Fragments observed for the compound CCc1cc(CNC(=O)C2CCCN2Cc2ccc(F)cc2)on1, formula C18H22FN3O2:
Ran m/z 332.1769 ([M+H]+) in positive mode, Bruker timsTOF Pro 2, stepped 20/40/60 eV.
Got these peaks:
• (83.030 6)
• (109.046 100) [C7H6F+]
• (178.104 48) [C11H13FN+]
• (222.124 3) [C11H16N3O2+]
• (332.177 38) [C18H23FN3O2+]
